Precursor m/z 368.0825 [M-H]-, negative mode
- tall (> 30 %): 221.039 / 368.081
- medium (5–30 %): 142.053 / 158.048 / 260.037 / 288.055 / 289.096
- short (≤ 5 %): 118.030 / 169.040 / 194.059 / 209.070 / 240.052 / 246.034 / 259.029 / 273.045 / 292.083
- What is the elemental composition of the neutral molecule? C17H15N5O3S
- double_bond_equivalents: 13
- What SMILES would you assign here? CS(=O)(=O)c1ccc(-c2cnc(NCc3ccco3)n3cnnc23)cc1
- MS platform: Orbitrap ID-X
- Collision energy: stepped or merged NCE 20/45/60
